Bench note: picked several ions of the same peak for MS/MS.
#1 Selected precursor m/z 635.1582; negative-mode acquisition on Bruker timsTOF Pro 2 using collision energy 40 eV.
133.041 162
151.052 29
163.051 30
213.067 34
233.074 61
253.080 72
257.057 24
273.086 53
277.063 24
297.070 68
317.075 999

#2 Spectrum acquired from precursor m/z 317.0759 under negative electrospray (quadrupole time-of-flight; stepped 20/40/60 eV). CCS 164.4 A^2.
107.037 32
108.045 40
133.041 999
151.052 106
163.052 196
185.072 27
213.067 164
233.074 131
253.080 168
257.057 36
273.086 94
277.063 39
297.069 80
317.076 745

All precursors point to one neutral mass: 318.0827 from 635.1582 as [2M-H]-, 318.0832 from 317.0759 as [M-H]-.
Based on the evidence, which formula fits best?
C13H13F3N2O4
Annotate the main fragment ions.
from the [M-H]- precursor, 253.080 C12H11F2N2O2-, 233.074 C12H10FN2O2-, 213.067 C12H9N2O2-, 163.052 C8H7N2O2-, 133.041 C7H5N2O-
What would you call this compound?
(3S,4S)-1-(4-methyl-6-oxo-1,6-dihydropyridine-3-carbonyl)-4-(trifluoromethyl)pyrrolidine-3-carboxylic acid
Tentative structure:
C1C(C(=O)O)C(C(F)(F)F)CN1C(=O)c1c[nH]c(=O)cc1C
